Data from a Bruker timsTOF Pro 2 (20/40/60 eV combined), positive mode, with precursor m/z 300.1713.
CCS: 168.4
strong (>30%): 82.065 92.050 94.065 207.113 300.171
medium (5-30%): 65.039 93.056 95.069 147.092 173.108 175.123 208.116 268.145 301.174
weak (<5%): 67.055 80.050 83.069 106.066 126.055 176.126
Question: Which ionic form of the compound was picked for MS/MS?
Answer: [M+H]+
Question: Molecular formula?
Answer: C17H21N3O2
Question: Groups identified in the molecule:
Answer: ester, methoxy, tertiary amine, pyridine, piperidine
Question: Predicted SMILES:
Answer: COC(=O)c1cccn1C1CCN(Cc2cccnc2)CC1
